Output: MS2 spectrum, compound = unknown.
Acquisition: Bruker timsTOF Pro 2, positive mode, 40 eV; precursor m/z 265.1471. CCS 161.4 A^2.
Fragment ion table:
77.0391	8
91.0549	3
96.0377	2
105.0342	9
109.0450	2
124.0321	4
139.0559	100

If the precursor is [M+H]+, then M = 265.1471 - 1.0073 = 264.1398 Da.
Got 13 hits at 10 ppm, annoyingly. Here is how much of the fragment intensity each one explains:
C10H18F2N4O2 +0.2 ppm, 13%
C15H21ClN2 +1.9 ppm, 16%
C13H20N4S -4.0 ppm, 16%
C13H17FN4O +4.5 ppm, 100%
C16H16N4 +8.8 ppm, 90%
Second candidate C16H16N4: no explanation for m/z 105.0342. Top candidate C13H17FN4O: C7H5O+.
On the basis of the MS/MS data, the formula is C13H17FN4O (+4.5 ppm; 7 rings and double bonds).
Top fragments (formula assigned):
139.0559 C8H8FO+, loss of C5H10N4
105.0342 C7H5O+, loss of C6H13FN4
77.0391 C6H5+, loss of C7H13FN4O; phenyl
Record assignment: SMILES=c1cc(OC)c(F)cc1CN(C)Cc1cn(C)nn1; formula=C13H17FN4O
